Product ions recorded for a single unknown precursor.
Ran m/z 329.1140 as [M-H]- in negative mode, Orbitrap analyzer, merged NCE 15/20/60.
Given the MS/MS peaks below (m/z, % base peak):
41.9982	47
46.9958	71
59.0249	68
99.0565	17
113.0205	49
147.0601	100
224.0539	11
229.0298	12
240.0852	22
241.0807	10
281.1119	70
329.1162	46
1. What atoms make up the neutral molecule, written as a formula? C15H20F2N2O2S
2. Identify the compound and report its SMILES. c1(C2OCCC2NC(=O)NC(C)CSC)ccc(F)c(F)c1
